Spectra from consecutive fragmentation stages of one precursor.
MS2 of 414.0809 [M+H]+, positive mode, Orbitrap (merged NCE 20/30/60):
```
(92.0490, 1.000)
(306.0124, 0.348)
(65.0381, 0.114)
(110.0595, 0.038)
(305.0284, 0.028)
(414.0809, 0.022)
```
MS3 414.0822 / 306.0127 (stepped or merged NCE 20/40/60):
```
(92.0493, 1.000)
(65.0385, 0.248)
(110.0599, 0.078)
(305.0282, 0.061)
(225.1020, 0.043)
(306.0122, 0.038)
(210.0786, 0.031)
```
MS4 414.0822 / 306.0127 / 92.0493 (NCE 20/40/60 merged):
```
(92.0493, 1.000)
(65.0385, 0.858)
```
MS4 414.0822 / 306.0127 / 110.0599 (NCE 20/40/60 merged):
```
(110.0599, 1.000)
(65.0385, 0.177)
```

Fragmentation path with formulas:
C20H21BrN3O2+, minus C6H8N2 gives C14H13BrNO2+, minus C8H7BrO2 gives C6H6N+
C20H21BrN3O2+, minus C6H8N2 gives C14H13BrNO2+, minus C8H5BrO gives C6H8NO+
1. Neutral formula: C20H20BrN3O2
2. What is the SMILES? c1c(CNCc2ccccn2)cc(Br)c(OCc2cccnc2)c1OC
